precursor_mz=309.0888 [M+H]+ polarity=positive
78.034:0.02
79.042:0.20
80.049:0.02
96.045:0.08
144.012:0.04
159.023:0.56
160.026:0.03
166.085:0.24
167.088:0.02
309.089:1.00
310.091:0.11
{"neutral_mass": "308.0806", "formula": "C12H15F3N2O2S", "smiles": "FC(F)(F)C1CCC(NS(=O)(=O)c2cccnc2)CC1", "instrument": "Bruker timsTOF Pro 2", "collision_energy": "stepped 20/40/60 eV", "ccs": "169.8"}
